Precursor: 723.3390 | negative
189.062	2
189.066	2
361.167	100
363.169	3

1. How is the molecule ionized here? [2M-H]-
2. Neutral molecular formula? C21H22N4O2
3. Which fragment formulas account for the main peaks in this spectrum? 361.167 C21H21N4O2-
4. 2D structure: c1(C(=O)NC)cccc(NC(=O)Cn2c(C3CC3)nc3ccccc32)c1C
5. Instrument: Bruker timsTOF Pro 2
6. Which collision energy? 40 eV
7. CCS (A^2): 261.4
